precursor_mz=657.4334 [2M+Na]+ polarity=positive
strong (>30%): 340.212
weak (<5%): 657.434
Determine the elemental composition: C17H27N5O. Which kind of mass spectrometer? Bruker timsTOF Pro 2. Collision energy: 20/40/60 eV combined. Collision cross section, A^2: 263.6.
